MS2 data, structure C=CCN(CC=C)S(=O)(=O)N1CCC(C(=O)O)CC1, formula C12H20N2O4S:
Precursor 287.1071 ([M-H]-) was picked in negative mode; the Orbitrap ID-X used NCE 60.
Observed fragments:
# Intense (> 30 %)
63.9623, 64.9701
# Moderate (5–30 %)
79.9574
# Faint (≤ 5 %)
41.9983, 79.9812, 110.0613, 128.0720
